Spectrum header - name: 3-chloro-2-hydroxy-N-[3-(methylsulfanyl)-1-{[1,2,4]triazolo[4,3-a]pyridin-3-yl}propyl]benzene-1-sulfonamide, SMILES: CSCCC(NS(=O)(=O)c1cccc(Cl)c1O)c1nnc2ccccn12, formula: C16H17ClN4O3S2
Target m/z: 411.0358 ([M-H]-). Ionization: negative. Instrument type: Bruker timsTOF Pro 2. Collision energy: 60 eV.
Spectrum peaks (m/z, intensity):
TALL [above 30% of base peak]: 118.0411,126.9958
MEDIUM [5-30%]: 91.0195,91.0300,125.9880,141.9834,180.0228,190.9569
CCS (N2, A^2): 187.3
